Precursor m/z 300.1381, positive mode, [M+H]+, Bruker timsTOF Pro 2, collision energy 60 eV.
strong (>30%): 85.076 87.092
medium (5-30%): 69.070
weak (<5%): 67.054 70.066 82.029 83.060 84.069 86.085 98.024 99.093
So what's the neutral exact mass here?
299.1304
Anyone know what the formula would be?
C13H21N3O3S
Which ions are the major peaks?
87.092 C4H11N2+, 85.076 C4H9N2+, 69.070 C5H9+
Substructure-indicative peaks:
69.070 = prenyl cation
Substructures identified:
tertiary amine; sulfonamide; piperazine; prenyl
Deduced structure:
CC(C)=CCN1CCN(S(=O)(=O)Cc2ccon2)CC1
